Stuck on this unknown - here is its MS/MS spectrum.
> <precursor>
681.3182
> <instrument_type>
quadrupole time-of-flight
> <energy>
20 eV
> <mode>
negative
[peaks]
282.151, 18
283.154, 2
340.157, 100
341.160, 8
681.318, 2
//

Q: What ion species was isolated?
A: [2M-H]-
Q: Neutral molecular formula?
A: C20H23NO4
Q: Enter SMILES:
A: Cc1cc(C(=O)Nc2ccccc2C(C)C)cc(C)c1OCC(=O)O
